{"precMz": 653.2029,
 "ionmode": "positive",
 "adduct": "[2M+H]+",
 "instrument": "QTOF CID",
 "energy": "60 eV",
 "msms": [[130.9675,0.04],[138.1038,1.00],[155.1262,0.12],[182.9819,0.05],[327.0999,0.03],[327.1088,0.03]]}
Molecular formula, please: C14H19ClN4OS. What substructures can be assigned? amide; thiophene; aryl chloride. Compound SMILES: Cc1nnc(C(NC(=O)CCc2ccc(Cl)s2)C(C)C)[nH]1.
